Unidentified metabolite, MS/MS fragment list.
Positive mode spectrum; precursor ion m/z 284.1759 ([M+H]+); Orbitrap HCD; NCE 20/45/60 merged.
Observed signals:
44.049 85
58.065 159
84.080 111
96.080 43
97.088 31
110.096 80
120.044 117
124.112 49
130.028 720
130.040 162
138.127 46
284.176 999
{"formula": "C17H21N3O", "smiles": "C(#N)c1cccc(C(=O)N2CCC3C(CCCN3C)C2)c1"}
